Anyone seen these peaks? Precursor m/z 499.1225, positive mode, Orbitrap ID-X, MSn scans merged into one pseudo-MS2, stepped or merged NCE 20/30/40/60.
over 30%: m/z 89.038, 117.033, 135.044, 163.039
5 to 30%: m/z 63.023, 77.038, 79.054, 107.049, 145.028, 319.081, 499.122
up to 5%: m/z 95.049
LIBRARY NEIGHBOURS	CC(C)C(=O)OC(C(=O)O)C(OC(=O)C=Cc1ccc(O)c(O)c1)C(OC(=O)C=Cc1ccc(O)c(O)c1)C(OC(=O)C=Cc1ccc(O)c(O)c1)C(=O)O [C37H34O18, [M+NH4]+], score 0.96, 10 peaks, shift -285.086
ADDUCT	[M+H-H2O]+
CANDIDATE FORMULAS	C25H24O12 (-1.9 ppm), C16H27Cl2FN8O4S (+4.0 ppm), C22H25ClN8OS2 (-4.5 ppm); 285 CHNOPSFCl formulas within 5 ppm
FORMULA	C25H24O12
RDBE	14
NP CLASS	Shikimates and Phenylpropanoids / Phenylpropanoids (C6-C3)
GROUPS	carboxylic acid, ester, phenol, alcohol, benzene ring
NAME	Dicaffeoylquinic acid
SMILES	O=C(C=Cc1ccc(O)c(O)c1)OC1CC(O)(C(=O)O)CC(OC(=O)C=Cc2ccc(O)c(O)c2)C1O
MAIN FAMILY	Asteraceae
